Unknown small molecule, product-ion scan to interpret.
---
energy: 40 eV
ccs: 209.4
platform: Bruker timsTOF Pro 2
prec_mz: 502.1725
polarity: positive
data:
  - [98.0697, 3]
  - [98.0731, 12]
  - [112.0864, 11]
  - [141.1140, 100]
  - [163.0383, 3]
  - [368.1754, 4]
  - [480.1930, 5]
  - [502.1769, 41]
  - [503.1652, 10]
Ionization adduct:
[M+Na]+
Q: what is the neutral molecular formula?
C24H25F4N3O3
Report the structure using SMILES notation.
O=C(c1ccc(Oc2ccccc2F)nc1)N1CCC(C2CCCN(C(=O)C(F)(F)F)C2)CC1
